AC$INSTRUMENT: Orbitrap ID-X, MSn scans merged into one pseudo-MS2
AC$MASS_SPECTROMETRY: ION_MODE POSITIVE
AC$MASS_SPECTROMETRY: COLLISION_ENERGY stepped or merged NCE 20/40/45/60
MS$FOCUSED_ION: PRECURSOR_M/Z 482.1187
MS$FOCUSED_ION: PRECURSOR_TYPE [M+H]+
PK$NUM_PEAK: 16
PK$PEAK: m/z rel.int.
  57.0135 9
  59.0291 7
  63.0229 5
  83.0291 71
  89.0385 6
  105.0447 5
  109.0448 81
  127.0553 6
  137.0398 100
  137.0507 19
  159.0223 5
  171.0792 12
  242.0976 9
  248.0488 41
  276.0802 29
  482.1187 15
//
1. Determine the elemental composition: C24H20FN3O5S
2. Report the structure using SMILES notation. Cc1nc(N2C(=O)C(=O)C(=C(O)c3ccc(C)c(F)c3)C2c2cccnc2)sc1C(=O)OCC
